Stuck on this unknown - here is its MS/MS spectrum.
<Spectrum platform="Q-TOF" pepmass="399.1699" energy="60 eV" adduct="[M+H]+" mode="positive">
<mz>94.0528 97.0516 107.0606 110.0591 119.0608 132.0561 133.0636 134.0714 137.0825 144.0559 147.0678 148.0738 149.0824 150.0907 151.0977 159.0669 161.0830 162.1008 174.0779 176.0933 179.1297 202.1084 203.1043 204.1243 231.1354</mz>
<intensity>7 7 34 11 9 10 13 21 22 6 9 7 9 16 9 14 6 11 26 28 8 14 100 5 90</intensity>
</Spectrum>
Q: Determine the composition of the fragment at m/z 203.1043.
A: C9H11N6+
Q: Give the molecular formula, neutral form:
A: C20H23ClN6O
Q: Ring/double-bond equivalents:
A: 12
Q: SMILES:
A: CCn1c(CCc2cncnc2)nnc1N1CCC(Oc2ccccc2Cl)C1
